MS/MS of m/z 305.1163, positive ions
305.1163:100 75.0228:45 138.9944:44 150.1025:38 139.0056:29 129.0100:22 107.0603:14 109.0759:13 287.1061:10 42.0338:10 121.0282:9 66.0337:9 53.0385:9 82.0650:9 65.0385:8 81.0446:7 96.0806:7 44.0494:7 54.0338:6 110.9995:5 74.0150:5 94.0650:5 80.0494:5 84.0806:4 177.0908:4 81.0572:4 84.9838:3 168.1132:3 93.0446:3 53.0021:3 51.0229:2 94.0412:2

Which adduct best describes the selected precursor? [M+H]+
Calc. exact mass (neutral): 304.1091
Give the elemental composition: C15H17ClN4O
Elemental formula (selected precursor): C15H18ClN4O+
Inferred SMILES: Cc1cc(N(C)C)nc(CNC(=O)c2cccc(Cl)c2)n1
Which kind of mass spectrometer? Orbitrap ID-X, MSn scans merged into one pseudo-MS2
Which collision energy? NCE 20/40/45/60 merged
